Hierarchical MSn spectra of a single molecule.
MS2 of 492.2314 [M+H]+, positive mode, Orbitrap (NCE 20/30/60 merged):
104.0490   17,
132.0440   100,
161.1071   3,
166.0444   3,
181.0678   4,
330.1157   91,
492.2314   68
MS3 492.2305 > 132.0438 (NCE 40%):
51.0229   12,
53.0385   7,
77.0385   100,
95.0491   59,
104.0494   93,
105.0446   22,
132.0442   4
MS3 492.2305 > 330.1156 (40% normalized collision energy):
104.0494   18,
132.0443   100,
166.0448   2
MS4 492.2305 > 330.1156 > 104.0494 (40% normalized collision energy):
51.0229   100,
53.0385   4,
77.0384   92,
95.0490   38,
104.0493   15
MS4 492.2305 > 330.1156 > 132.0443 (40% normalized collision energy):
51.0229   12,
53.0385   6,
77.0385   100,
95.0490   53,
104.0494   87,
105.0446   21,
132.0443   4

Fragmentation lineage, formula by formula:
C28H34N3O3S+ -(C20H28N2O2S)-> C8H6NO+
C28H34N3O3S+ -(C10H14N2)-> C18H20NO3S+ -(C11H14O3S)-> C7H6N+
C28H34N3O3S+ -(C10H14N2)-> C18H20NO3S+ -(C10H14O2S)-> C8H6NO+
formula	C28H33N3O3S
smiles	CC(C)(C)c1ccc(S(=O)(=O)NCc2ccc(C(=O)N3CCN(c4ccccc4)CC3)cc2)cc1
